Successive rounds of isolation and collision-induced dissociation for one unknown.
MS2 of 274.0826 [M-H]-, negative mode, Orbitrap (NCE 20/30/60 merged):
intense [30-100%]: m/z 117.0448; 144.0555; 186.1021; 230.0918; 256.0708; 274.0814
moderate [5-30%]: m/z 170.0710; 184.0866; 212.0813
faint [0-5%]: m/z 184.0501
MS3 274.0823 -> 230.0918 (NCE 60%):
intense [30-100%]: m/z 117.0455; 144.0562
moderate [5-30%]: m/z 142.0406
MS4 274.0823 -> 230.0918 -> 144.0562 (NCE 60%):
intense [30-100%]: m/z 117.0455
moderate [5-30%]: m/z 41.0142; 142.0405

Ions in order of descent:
C13H12N3O4- -(CO2)-> C12H12N3O2- -(C4H6O2)-> C8H6N3-
Q: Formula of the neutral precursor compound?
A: C13H13N3O4
Q: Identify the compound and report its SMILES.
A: O=C(O)CCC(Nc1ncnc2ccccc12)C(=O)O
